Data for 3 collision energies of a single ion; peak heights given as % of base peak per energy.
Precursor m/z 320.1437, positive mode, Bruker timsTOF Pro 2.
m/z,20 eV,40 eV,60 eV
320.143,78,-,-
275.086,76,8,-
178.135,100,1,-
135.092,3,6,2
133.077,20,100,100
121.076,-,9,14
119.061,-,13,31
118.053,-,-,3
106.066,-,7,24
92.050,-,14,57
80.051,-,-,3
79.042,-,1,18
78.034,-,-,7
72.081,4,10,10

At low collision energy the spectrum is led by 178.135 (C10H16N3+); at high energy, 133.077 (C8H9N2+) takes over.
adduct: [M+H]+
fragments: 275.086 C14H15N2O2S+; 178.135 C10H16N3+; 133.077 C8H9N2+; 121.076 C7H9N2+; 119.061 C7H7N2+; 106.066 C7H8N+; 92.050 C6H6N+; 79.042 C5H5N+
formula: C16H21N3O2S
name: N-[2-(dimethylamino)ethyl]-N-[(pyridin-2-yl)methyl]benzenesulfonamide
smiles: CN(C)CCN(Cc1ccccn1)S(=O)(=O)c1ccccc1
